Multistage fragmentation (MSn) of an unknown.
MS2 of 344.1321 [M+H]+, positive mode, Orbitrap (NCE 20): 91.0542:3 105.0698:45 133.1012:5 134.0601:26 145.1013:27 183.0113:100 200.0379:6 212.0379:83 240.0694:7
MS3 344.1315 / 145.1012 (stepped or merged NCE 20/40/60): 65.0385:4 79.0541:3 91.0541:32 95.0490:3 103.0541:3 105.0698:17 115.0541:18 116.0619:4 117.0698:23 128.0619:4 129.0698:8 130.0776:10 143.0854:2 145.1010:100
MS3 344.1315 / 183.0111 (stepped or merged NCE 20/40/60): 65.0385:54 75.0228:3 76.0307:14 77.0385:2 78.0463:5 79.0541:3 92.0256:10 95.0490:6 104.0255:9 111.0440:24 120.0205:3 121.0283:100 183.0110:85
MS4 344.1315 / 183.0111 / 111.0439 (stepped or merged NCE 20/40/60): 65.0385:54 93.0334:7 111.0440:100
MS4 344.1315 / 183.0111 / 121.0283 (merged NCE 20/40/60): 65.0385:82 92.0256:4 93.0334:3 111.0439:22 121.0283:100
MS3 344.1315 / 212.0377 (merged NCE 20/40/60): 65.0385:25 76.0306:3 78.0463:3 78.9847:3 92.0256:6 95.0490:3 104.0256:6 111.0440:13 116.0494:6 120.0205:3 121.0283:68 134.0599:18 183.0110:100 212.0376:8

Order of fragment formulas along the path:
C19H22NO3S+, minus C8H9NO3S gives C11H13+
C19H22NO3S+, minus C11H15N gives C8H7O3S+, minus CH2OS gives C7H5O2+
C19H22NO3S+, minus C10H12 gives C9H10NO3S+
- Elemental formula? C19H21NO3S
- What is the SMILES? CC1(C)CN(C(=O)c2ccc(S(C)(=O)=O)cc2)C1c1ccccc1
